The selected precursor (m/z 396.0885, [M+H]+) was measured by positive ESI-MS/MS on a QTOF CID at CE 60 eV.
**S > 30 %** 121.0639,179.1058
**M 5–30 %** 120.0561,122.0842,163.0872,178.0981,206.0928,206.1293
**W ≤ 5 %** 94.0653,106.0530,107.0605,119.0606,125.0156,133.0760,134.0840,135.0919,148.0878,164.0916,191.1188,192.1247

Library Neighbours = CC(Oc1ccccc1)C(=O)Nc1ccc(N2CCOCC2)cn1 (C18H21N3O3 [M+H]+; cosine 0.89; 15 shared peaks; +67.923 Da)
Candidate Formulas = C22H10FN5O2 (-1.6 ppm), C17H10F5N5O (+1.7 ppm), C18H19Cl2N3O3 (+2.2 ppm), C11H20F3N3O5S2 (+4.0 ppm), C18H22NO3PS2 (+8.5 ppm); 172 CHNOPSFCl formulas within 10 ppm
Formula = C18H19Cl2N3O3
Fragments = 206.1293 C11H16N3O+; 121.0639 C8H9O+; 120.0561 C6H6N3+
Smiles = CC(Oc1cccc(Cl)c1Cl)C(=O)Nc1ccc(N2CCOCC2)cn1
